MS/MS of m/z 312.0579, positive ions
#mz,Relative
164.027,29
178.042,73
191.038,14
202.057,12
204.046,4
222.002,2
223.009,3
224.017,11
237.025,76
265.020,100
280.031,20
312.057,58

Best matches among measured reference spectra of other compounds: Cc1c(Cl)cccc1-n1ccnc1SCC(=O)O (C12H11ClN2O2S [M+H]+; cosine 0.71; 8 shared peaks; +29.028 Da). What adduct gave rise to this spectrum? [M+H]+. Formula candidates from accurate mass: C11H19ClNO3PS (-1.8 ppm), C8H11F2N5O4S (+2.1 ppm), C11H8ClF2N7 (+2.7 ppm), C13H14ClN3O2S (+3.5 ppm), C9H10N7O4P (-8.2 ppm); 71 CHNOPSFCl formulas within 10 ppm. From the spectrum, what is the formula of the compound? C13H14ClN3O2S. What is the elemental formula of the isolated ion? C13H15ClN3O2S+. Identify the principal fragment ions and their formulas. 280.031 C12H11ClN3OS+; 265.020 C12H10ClN2OS+; 237.025 C11H10ClN2S+; 223.009 C10H8ClN2S+; 191.038 C10H8ClN2+. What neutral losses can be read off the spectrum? CH4O (methanol) to 280.031. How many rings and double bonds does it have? 8. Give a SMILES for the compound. n1(-c2cccc(Cl)c2C)ccnc1SCC(=O)NOC. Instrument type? Bruker timsTOF Pro 2. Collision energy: 20 eV.
